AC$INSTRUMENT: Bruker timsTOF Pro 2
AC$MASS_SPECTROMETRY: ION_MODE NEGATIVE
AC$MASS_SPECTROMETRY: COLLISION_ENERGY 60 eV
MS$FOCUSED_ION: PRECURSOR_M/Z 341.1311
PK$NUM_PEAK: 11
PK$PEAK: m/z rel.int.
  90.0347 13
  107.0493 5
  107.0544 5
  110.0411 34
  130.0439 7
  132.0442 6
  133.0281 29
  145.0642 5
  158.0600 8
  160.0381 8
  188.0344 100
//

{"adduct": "[M-H]-", "neutral_mass": "342.1380", "precursor_ion": "C19H18FN2O3-", "fragments": "188.0344 C10H6NO3-; 133.0281 C8H5O2-; 110.0411 C6H5FN-", "formula": "C19H19FN2O3", "rdbe": "11", "groups": "amide; lactam; phenol; benzene ring; aryl fluoride", "smiles": "CN(C(=O)Cc1cccc(O)c1)C1CCN(c2ccccc2F)C1=O"}
